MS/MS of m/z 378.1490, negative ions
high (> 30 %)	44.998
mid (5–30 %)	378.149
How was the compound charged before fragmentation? [M+HCOO]-
Candidate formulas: C17H23N3O2S (-0.9 ppm), C11H22F3N3O5 (-1.1 ppm), C25H19N (-2.9 ppm), C13H26ClF2NO4 (-3.1 ppm); 24 CHNOPSFCl formulas within 5 ppm
Formula: C17H23N3O2S
Precursor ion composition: C18H24N3O4S-
Total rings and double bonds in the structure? 8
Propose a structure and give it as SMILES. NC(=O)NCC1CCCN(C(=O)C2CCSc3ccccc32)C1
Instrument: Orbitrap ID-X
Collision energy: NCE 15%
